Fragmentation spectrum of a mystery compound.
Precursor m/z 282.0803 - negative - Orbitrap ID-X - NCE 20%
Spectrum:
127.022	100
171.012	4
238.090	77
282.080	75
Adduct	[M-H]-
Neutral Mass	283.0878
Fragments	238.090 C12H16NO2S-, 127.022 C6H7OS-
Formula	C13H17NO4S
Rdbe	6
Smiles	COCc1ccsc1C(=O)N1CCCC(C(=O)O)C1
